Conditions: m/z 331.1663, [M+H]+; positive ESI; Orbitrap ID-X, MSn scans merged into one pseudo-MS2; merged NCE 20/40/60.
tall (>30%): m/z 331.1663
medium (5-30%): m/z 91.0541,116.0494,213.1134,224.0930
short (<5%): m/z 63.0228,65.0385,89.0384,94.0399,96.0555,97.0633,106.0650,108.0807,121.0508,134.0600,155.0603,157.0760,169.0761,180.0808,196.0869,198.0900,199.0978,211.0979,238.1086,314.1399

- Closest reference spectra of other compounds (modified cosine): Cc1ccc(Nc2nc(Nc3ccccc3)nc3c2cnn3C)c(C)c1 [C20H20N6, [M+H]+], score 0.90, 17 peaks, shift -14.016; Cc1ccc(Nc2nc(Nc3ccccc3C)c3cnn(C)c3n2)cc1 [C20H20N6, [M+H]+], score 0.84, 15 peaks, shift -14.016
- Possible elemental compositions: C19H18N6 (-0.8 ppm), C18H22N2O4 (+3.2 ppm), C10H27ClN6O2S (-4.4 ppm); 22 CHNOPSFCl formulas within 5 ppm
- Which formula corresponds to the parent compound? C19H18N6
- Annotated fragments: 224.0930 C12H10N5+; 106.0650 C7H8N+; 91.0541 C7H7+
- Rings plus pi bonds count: 14
- Output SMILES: Cc1ccccc1Nc1nc(Nc2ccccc2)nc2c1cnn2C
